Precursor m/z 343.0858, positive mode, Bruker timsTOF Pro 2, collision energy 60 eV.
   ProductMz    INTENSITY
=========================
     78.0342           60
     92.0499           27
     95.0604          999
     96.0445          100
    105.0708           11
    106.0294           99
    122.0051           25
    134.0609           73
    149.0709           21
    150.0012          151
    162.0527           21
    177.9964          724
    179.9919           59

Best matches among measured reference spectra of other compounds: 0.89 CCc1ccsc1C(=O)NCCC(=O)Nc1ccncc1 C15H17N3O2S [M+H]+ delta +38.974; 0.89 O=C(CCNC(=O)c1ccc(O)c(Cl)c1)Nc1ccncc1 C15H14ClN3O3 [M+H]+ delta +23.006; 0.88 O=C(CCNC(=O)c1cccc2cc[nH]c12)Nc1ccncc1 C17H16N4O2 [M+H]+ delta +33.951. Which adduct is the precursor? [M+H]+. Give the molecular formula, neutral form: C16H14N4O3S. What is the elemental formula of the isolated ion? C16H15N4O3S+. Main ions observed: 177.9964 C8H4NO2S+, 150.0012 C7H4NOS+, 134.0609 C8H8NO+, 106.0294 C6H4NO+, 95.0604 C5H7N2+, 78.0342 C5H4N+. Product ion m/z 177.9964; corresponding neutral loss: C8H11N3O. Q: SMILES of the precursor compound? O=C(CCNC(=O)c1csc(-c2ccoc2)n1)Nc1ccncc1. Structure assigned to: 3-{[2-(furan-3-yl)-1,3-thiazol-4-yl]formamido}-N-(pyridin-4-yl)propanamide.
